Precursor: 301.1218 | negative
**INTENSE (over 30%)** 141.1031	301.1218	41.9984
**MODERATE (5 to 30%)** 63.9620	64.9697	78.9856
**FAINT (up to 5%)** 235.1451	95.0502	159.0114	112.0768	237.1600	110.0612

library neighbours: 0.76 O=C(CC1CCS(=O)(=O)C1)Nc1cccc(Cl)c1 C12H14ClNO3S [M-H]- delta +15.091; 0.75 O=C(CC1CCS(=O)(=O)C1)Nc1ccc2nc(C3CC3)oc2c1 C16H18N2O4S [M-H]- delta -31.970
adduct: [M-H]-
formula: C13H22N2O4S
diagnostic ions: 41.9984 = cyanate
rdbe: 4
smiles: O=C(CC1CCS(=O)(=O)C1)NNC(=O)C1CCCCC1
instrument: Orbitrap ID-X, MSn scans merged into one pseudo-MS2
collision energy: stepped or merged NCE 20/40/45/60
